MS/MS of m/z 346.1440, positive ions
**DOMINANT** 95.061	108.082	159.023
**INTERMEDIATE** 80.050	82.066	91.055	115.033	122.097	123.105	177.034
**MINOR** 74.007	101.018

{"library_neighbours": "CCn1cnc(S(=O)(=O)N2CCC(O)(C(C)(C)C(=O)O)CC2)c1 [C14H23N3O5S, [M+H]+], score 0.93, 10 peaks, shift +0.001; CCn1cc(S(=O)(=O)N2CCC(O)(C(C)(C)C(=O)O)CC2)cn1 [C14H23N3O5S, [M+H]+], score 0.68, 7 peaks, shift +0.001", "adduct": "[M+H]+", "neutral_mass": "345.1358", "candidate_formulas": "C14H23N3O5S (+2.6 ppm), C10H23N3O10 (-4.7 ppm), C16H24ClNO5 (+7.0 ppm), C15H24NO6P (+7.5 ppm); 65 CHNOPSFCl formulas within 10 ppm", "formula": "C14H23N3O5S", "smiles": "n1c(S(=O)(=O)N2CCC(O)(C(C)(C)C(=O)O)CC2)cn(C)c1C", "name": "2-{1-[(1,2-dimethyl-1H-imidazol-4-yl)sulfonyl]-4-hydroxypiperidin-4-yl}-2-methylpropanoic acid", "instrument": "Bruker timsTOF Pro 2", "collision_energy": "60 eV", "ccs": "176.7"}
